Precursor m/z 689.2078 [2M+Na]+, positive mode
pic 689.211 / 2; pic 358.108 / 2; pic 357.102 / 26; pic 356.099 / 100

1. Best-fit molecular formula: C17H14F3N3O
2. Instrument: Bruker timsTOF Pro 2
3. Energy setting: 20/40/60 eV combined
4. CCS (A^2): 246.6
